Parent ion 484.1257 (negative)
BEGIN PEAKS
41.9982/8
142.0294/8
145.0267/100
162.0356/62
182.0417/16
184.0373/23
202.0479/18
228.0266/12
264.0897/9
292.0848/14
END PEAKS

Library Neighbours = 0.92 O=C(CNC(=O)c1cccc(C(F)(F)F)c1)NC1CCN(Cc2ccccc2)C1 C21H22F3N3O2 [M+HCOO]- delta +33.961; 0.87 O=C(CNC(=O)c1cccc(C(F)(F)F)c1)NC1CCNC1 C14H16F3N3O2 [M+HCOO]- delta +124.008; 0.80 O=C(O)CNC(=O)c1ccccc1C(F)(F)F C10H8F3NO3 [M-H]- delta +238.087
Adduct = [M+HCOO]-
Candidate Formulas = C21H21ClF3N3O2 (+0.1 ppm), C11H19ClF5N9O2 (+1.0 ppm), C10H24Cl2FN9O5 (+3.1 ppm); 117 CHNOPSFCl formulas within 5 ppm
Formula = C21H21ClF3N3O2
Smiles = O=C(CNC(=O)c1cccc(C(F)(F)F)c1)NC1CCN(Cc2ccc(Cl)cc2)C1
Name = CCR2 antagonist 4
Instrument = Orbitrap ID-X
Collision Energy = NCE 60%
